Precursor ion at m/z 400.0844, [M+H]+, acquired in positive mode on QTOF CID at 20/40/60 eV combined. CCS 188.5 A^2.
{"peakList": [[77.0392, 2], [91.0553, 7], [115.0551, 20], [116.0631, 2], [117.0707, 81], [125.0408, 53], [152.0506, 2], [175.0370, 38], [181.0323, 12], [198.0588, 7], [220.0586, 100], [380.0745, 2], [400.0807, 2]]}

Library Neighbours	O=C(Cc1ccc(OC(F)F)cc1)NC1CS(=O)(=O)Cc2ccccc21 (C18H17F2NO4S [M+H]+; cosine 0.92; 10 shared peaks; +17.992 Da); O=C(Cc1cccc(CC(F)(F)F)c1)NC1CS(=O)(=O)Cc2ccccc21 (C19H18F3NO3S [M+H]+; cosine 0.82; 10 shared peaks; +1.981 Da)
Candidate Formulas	C14H16ClFN7O2P (-1.1 ppm), C13H19F6NO2S2 (+2.5 ppm), C18H16F3NO4S (+4.8 ppm), C17H14FN7S2 (+8.8 ppm); 192 CHNOPSFCl formulas within 10 ppm
Formula	C18H16F3NO4S
Precursor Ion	C18H17F3NO4S+
Smiles	O=C(Cc1ccc(OC(F)F)c(F)c1)NC1CS(=O)(=O)Cc2ccccc21
